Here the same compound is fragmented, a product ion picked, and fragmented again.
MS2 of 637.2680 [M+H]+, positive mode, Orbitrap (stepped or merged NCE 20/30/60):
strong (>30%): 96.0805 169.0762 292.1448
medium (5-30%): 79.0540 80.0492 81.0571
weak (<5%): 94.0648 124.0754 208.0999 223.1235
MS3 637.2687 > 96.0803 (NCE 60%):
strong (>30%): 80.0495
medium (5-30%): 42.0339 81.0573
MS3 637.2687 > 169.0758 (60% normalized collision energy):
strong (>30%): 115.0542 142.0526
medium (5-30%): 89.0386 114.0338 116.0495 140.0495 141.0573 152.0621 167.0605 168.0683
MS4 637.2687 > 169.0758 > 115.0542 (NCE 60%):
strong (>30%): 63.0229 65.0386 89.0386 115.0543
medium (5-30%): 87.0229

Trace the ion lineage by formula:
C32H36F3N8OS+ -(C26H26F3N7OS)-> C6H10N+
Formula: C32H35F3N8OS
Class: N-alkylindoles
Smiles: FC(F)(F)Cc1cc2c(NC3CCN(Cc4ccc5c(cc(C#N)n5CC56CC(NC=O)(C5)C6)c4C)CC3)nc(NC)nc2s1
